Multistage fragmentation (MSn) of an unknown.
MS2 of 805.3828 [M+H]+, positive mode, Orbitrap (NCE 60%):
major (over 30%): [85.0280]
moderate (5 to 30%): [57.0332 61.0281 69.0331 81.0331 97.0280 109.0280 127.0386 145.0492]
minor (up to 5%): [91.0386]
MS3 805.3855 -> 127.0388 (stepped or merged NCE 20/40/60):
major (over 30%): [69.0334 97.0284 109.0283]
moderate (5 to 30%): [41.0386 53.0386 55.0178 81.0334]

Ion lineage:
C38H61O18+ -(C32H54O15)-> C6H7O3+
What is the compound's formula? C38H60O18
Output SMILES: C=C1CC23CCC4C(C)(C(=O)O)CCCC4(C)C2CCC1(OC1OC(CO)C(O)C(OC2OC(CO)C(O)C(O)C2O)C1OC1OC(CO)C(O)C(O)C1O)C3
Known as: Rebaudioside B
